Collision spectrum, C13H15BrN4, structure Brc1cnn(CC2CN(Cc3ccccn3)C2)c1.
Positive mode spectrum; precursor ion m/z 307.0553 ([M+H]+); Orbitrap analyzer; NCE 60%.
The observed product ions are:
[
[110.0595, 100]
[121.0755, 74]
[93.0568, 38]
[92.0490, 21]
[119.0598, 9]
[158.9548, 8]
[198.9861, 7]
[65.0381, 7]
[55.0539, 4]
[201.0018, 3]
[80.0490, 3]
[94.0646, 3]
]
